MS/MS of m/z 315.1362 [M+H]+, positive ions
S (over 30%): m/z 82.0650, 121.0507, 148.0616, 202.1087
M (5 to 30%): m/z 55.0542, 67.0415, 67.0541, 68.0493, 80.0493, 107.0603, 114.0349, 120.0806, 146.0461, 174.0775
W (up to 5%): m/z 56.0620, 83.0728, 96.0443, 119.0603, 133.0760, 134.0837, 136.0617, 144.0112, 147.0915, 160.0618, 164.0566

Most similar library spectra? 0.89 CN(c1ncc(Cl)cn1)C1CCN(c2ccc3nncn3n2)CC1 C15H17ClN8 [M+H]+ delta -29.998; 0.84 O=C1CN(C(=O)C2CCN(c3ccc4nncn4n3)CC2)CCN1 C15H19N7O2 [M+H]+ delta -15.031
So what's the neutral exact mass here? 314.1291
Which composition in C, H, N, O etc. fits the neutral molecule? C15H15FN6O
Exercise: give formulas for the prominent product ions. 202.1087 C10H12N5+; 148.0616 C6H6N5+; 121.0507 C5H5N4+; 82.0650 C5H8N+; 55.0542 C4H7+
Canonical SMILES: Fc1ccc(OCC2CCN(c3ccc4nncn4n3)C2)nc1
Instrument: Orbitrap ID-X
Energy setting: 60% (normalized)
